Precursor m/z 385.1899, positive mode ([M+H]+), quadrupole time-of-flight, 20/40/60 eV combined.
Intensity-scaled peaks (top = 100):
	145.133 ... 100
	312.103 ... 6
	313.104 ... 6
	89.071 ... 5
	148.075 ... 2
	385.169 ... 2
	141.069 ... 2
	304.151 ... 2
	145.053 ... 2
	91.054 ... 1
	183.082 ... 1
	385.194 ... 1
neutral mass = 384.1831
fragments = 312.103 C13H18N3O4S+, 145.133 C7H17N2O+, 89.071 C3H9N2O+
formula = C17H28N4O4S
rdbe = 6
smiles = CNS(=O)(=O)Cc1ccc(CNC(=O)N(C)CC(=O)NC(C)(C)C)cc1
